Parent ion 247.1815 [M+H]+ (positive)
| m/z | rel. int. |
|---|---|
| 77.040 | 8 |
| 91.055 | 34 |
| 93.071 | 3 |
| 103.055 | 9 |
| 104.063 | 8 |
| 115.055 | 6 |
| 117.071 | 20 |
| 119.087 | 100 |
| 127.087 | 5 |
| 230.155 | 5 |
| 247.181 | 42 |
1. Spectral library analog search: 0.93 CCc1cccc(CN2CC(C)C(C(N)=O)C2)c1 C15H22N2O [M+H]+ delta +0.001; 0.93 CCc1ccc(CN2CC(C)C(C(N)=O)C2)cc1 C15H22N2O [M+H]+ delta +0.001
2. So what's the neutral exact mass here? 246.1732
3. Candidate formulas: C14H27ClO (-3.3 ppm), C15H22N2O (+4.1 ppm), C12H26N2OS (-9.6 ppm); 5 CHNOPSFCl formulas within 10 ppm
4. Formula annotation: C15H22N2O
5. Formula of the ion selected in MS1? C15H23N2O+
6. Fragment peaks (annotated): 119.087 C9H11+; 117.071 C9H9+; 91.055 C7H7+
7. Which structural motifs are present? amide, tertiary amine, benzene ring, pyrrolidine
8. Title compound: (3S,4S)-1-[(2-ethylphenyl)methyl]-4-methylpyrrolidine-3-carboxamide
9. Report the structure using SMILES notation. CCc1ccccc1CN1CC(C)C(C(N)=O)C1
10. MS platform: Bruker timsTOF Pro 2
11. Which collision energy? stepped 20/40/60 eV
12. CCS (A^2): 158.4
